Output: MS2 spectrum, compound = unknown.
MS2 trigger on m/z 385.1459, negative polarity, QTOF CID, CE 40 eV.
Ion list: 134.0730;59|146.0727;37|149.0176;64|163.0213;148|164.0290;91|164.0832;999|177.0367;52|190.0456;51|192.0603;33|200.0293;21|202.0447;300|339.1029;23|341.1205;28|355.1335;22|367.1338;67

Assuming [M-H]-, subtracting the adduct gives 385.1459 + 1.0073 = 386.1532 Da for the neutral.
Within 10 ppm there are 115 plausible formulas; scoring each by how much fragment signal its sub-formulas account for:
C14H25ClF2N4O4 -0.2 ppm, 100%
C13H25F2N4O5P +0.3 ppm, 100%
C15H23FN6O3S -1.2 ppm, 100%
C12H21F3N6O5 +1.6 ppm, 100%
C18H22N6O2S +1.8 ppm, 100%
Tie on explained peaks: C18H22N6O2S vs C12H21F3N6O5. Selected C18H22N6O2S at +1.8 ppm, RDBE 11.
Sub-formulas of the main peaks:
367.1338 C18H19N6OS-, loss of water (H2O)
202.0447 C10H8N3S-, loss of C8H13N3O2
190.0456 C9H8N3S-, loss of C9H13N3O2
164.0832 C8H10N3O-, loss of C10H11N3OS
164.0290 C7H6N3S-, loss of C11H15N3O2
149.0176 C7H5N2S-, loss of C11H16N4O2
134.0730 C7H8N3-, loss of C11H13N3O2S
Which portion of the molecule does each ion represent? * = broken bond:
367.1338 *CCn1nc(-c2cccs2)cc1NCc1cnc(N2CCOCC2)nc1
202.0447 *CCn1nc(-c2cccs2)cc1NC*
164.0832 *c1cnc(N2CCOCC2)nc1
164.0290 *Nc1cc(-c2cccs2)nn1*
Structure: OCCn1nc(-c2cccs2)cc1NCc1cnc(N2CCOCC2)nc1 (C18H22N6O2S).
